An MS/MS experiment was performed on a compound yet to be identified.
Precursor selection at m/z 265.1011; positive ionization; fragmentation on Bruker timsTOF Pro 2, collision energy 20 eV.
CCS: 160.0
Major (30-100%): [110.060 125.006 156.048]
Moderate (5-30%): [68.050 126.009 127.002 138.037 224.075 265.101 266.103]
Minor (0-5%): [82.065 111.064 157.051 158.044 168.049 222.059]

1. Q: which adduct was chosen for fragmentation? [M+H]+
2. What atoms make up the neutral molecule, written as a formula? C13H16N2O2S
3. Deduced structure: Cc1ccc(C(=O)N(C)Cc2c(C)noc2C)s1
